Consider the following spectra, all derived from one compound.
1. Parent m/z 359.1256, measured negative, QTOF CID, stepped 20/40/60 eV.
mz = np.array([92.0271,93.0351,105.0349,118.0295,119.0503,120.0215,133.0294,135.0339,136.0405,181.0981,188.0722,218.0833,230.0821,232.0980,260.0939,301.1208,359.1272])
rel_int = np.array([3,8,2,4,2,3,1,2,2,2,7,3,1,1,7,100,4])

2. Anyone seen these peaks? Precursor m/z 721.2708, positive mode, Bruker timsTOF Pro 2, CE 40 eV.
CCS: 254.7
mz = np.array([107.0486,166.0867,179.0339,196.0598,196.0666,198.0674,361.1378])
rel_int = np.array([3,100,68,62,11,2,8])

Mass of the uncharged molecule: 360.1329 from 359.1256 as [M-H]-, 360.1318 from 721.2708 as [2M+H]+.
Formula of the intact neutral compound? C18H20N2O6. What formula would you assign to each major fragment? from the [M-H]- precursor, 301.1208 C16H17N2O4-, 260.0939 C14H14NO4-, 188.0722 C11H10NO2-, 118.0295 C7H4NO-, 93.0351 C6H5O-. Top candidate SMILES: Cc1cc(C2(NC(=O)c3ccc(OCC(=O)O)cc3)CCOCC2)on1.
